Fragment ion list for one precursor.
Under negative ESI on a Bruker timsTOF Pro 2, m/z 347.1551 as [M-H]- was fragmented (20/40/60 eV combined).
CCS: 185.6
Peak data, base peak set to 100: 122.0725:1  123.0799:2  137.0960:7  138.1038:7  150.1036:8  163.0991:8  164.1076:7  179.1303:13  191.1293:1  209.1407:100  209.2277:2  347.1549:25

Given [M-H]-, one obtains M = 347.1551 + 1.0073 = 348.1624 Da.
Mass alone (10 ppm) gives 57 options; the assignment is C17H24N4O2S, error +1.1 ppm, RDBE 8.
With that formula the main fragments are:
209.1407 C10H17N4O-, loss of C7H6OS
179.1303 C9H15N4-, loss of C8H8O2S
163.0991 C8H11N4-, loss of C9H12O2S
150.1036 C8H12N3-, loss of C9H11NO2S
138.1038 C7H12N3-, loss of C10H11NO2S
Each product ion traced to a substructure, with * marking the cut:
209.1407 *N1CCOC(c2nc(C(C)(C)C)n[nH]2)C1
150.1036 *CC(*)c1nc(C(C)(C)C)n[nH]1
138.1038 *C(*)c1nc(C(C)(C)C)n[nH]1
It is 1-[2-(3-tert-butyl-1H-1,2,4-triazol-5-yl)morpholin-4-yl]-3-(thiophen-2-yl)propan-1-one, C17H24N4O2S; SMILES string CC(C)(C)c1n[nH]c(C2CN(C(=O)CCc3cccs3)CCO2)n1.
